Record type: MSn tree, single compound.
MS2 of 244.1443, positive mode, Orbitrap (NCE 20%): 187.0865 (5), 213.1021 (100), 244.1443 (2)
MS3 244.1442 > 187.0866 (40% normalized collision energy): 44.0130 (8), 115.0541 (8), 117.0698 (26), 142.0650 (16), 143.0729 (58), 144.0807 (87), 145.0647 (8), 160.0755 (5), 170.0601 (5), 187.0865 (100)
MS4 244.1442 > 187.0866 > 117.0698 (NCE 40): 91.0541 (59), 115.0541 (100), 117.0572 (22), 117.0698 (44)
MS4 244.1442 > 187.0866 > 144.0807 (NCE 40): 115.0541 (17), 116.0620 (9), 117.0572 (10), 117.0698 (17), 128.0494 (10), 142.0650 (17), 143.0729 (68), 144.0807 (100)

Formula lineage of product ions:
C14H18N3O+ -(C3H7N)-> C11H11N2O+ -(CHNO)-> C10H10N+
adduct: [M+H]+
formula: C14H17N3O
smiles: CNC1CCc2[nH]c3ccc(C(N)=O)cc3c2C1
name: Frovatriptan
